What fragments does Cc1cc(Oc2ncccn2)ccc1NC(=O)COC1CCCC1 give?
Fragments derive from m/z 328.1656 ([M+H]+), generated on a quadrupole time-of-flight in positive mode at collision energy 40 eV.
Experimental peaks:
97.040|68 [C4H5N2O+] 106.065|84 [C7H8N+] 118.066|36 [C8H8N+] 146.061|45 [C9H8NO+] 147.067|28 [C9H9NO+] 159.092|63 [C10H11N2+] 169.076|21 [C11H9N2+] 171.092|81 185.071|28 [C11H9N2O+] 199.087|67 202.098|100 [C11H12N3O+] 203.097|20 212.082|34 [C12H10N3O+] 214.098|61 [C12H12N3O+] 217.098|33 260.103|52 [C13H14N3O3+]
CCS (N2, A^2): 191.5
